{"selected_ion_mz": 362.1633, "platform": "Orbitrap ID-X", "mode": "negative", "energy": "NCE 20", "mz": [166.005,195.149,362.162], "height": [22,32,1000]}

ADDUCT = [M-H]-
CANDIDATE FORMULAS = C12H23ClFN9O (+2.1 ppm), C19H26ClN3O2 (-2.1 ppm), C20H21N5O2 (+2.9 ppm), C16H26FNO7 (+3.4 ppm); 28 CHNOPSFCl formulas within 5 ppm
FORMULA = C19H26ClN3O2
NAME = N-(5-CHLORO-2-METHYLPHENYL)-4-[2-OXO-2-(PYRROLIDIN-1-YL)ETHYL]PIPERIDINE-1-CARBOXAMIDE
SMILES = Cc1ccc(Cl)cc1NC(=O)N1CCC(CC(=O)N2CCCC2)CC1
